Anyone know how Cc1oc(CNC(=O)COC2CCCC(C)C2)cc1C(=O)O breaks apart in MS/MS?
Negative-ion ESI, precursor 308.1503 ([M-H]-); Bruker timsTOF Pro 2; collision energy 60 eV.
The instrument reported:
strong (>30%): 110.060 [C6H8NO-]
medium (5-30%): 81.021 96.044 [C5H6NO-] 108.045 [C6H6NO-] 109.065 [C7H9O-] 124.041 [C6H6NO2-] 152.035 [C7H6NO3-]
weak (<5%): 92.047 93.033 [C6H5O-] 138.056 [C7H8NO2-]
Ion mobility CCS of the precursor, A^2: 186.1
